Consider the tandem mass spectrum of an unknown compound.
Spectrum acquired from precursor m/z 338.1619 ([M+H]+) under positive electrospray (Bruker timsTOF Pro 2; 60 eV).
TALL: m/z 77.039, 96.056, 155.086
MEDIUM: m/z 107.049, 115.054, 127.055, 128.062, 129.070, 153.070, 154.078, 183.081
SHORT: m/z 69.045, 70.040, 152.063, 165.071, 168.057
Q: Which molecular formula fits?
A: C18H19N5O2
Q: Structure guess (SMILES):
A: CC(NC(=O)NCc1ccc(Oc2ccccc2)cc1)c1nc[nH]n1
Q: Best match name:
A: 1-[(4-phenoxyphenyl)methyl]-3-[1-(1H-1,2,4-triazol-3-yl)ethyl]urea
